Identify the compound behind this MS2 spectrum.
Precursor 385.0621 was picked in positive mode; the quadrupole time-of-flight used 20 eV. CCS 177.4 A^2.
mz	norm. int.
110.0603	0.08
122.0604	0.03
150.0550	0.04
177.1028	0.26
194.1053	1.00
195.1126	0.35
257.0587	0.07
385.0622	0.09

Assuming [M+H]+, subtracting the adduct gives 385.0621 - 1.0073 = 384.0548 Da for the neutral.
Mass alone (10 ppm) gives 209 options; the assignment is C16H17ClN2O5S, error +0.4 ppm, RDBE 9.
Taking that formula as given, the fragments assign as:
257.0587 C10H13N2O4S+, loss of C6H5ClO
195.1126 C10H15N2O2+, loss of C6H3ClO3S
194.1053 C10H14N2O2+, loss of C6H4ClO3S
177.1028 C10H13N2O+, loss of C6H5ClO4S
110.0603 C6H8NO+, loss of C10H10ClNO4S
Observed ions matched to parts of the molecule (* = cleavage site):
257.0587 *S(=O)(=O)Nc1cccc(OCC(=O)NCC)c1
195.1126 *Nc1cccc(OCC(=O)NCC)c1
194.1053 *Nc1cccc(OCC(=O)NCC)c1
110.0603 *Nc1cccc(O*)c1
Formula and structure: C16H17ClN2O5S; CCNC(=O)COc1cccc(NS(=O)(=O)c2cccc(Cl)c2O)c1
